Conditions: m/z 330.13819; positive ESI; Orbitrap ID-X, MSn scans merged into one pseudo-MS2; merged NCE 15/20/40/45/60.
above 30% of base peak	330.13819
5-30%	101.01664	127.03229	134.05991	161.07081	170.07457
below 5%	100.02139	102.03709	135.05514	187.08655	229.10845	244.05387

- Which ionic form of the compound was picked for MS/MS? [M+H]+
- Molecular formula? C16H19N5OS
- Annotated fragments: 187.08655 C11H11N2O+, 170.07457 C7H12N3S+, 161.07081 C9H9N2O+, 135.05514 C7H7N2O+, 127.03229 C5H7N2S+
- RDBE: 10
- Canonical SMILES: CC(C)c1nsc(N2CCN(c3nc4ccccc4o3)CC2)n1
